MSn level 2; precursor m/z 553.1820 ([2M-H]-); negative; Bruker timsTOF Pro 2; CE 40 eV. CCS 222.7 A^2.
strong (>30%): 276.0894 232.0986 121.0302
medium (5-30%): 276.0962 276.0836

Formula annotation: C14H15NO5. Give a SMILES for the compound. O=C(O)C1CCCN(C(=O)c2cccc3c2OCO3)C1.
